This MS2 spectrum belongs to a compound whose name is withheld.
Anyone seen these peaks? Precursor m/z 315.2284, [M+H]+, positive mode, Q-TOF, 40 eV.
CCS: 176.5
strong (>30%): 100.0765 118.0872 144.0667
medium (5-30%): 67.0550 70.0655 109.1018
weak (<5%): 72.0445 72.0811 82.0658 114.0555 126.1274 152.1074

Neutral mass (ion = [M+H]+): 315.2284 - 1.0073 = 314.2211 Da.
With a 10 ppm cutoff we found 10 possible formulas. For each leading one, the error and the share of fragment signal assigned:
C16H30N2O4 +1.8 ppm, 100%
C14H27FN6O -6.1 ppm, 35%
C9H27FN8O3 +6.7 ppm, 45%
C14H29F3N2O2 +9.6 ppm, 45%
C11H28F2N6O2 -9.7 ppm, 45%
Fragment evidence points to C16H30N2O4; deviation +1.8 ppm, 3 rings plus double bonds.
Assign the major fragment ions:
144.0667 C6H10NO3+, loss of C10H21NO
118.0872 C5H12NO2+, loss of C11H19NO2
114.0555 C5H8NO2+, loss of C11H23NO2
109.1018 C8H13+, loss of C8H18N2O4
100.0765 C5H10NO+, loss of C11H21NO3; methylene-morpholinium
70.0655 C4H8N+, loss of C12H23NO4
67.0550 C5H7+, loss of C11H24N2O4
Conclusion: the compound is CCOC(CCNC(=O)N1CCOCC1CO)C1CCCC1, formula C16H30N2O4.
